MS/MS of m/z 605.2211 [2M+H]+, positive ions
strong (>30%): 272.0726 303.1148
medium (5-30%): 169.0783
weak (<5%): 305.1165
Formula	C16H15FN2O3
Precursor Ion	C32H31F2N4O6+
Instrument	Bruker timsTOF Pro 2
Collision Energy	40 eV
Ccs	227.2
